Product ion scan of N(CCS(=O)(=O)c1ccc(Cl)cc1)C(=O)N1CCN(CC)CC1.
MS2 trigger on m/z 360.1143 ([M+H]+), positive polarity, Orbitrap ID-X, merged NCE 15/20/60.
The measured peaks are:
S (30-100%): 115.123 [C6H15N2+]
M (5-30%): 72.080 [C4H10N+] / 113.107 [C6H13N2+]
W (0-5%): 44.049 [C2H6N+] / 87.091 [C4H11N2+]
